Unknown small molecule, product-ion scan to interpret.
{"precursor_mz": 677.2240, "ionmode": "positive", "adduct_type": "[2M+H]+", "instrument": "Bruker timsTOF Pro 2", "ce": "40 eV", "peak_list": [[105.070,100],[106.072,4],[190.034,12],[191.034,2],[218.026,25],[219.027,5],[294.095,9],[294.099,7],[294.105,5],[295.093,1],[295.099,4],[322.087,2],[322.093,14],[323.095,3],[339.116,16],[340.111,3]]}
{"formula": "C19H18N2O2S", "rdbe": "12", "groups": "amide, benzene ring, thiazole", "name": "N-[(2-methylphenyl)methyl]-2-(2-oxo-5-phenyl-2,3-dihydro-1,3-thiazol-3-yl)acetamide", "smiles": "Cc1ccccc1CNC(=O)Cn1cc(-c2ccccc2)sc1=O"}
